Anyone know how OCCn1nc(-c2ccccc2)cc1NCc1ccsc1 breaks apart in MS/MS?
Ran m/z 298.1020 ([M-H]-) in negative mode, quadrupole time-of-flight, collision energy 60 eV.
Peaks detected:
82.997 : 100 | 118.041 : 3 | 143.061 : 9 | 157.065 : 25 | 157.077 : 7 | 158.072 : 23 | 168.056 : 13 | 170.072 : 16
